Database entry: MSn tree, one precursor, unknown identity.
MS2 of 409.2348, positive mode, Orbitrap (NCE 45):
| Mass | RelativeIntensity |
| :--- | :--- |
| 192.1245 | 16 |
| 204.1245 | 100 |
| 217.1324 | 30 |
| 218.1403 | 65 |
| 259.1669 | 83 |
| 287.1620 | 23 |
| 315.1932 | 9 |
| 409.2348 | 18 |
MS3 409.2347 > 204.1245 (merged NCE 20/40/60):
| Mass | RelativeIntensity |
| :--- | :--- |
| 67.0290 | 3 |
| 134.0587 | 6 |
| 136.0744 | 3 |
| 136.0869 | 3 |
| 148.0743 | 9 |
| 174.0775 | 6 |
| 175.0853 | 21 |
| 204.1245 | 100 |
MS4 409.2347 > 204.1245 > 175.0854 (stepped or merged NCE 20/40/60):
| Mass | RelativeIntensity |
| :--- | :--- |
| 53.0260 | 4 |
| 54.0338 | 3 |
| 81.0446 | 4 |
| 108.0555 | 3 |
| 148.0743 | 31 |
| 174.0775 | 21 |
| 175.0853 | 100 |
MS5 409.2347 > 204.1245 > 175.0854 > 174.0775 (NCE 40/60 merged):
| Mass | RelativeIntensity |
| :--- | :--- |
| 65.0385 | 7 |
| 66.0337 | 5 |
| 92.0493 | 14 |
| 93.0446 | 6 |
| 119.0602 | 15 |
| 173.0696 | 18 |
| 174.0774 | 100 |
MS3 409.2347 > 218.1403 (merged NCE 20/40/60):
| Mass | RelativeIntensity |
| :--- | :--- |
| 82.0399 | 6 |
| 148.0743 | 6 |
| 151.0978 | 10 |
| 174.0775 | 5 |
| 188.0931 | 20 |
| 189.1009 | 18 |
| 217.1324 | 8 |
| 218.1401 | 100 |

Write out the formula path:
C22H29N6O2+ -(C12H15NO2)-> C10H14N5+ -(C2H5)-> C8H9N5+ -(H)-> C8H8N5+
C22H29N6O2+ -(C11H13NO2)-> C11H16N5+
ADDUCT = [M+H]+
FORMULA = C22H28N6O2
NAME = 1-(4-{3-METHYL-5-PROPYL-[1,2,4]TRIAZOLO[4,3-A]PYRIMIDIN-7-YL}PIPERAZIN-1-YL)-2-PHENOXYPROPAN-1-ONE
SMILES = CCCc1cc(N2CCN(C(=O)C(C)Oc3ccccc3)CC2)nc2nnc(C)n12
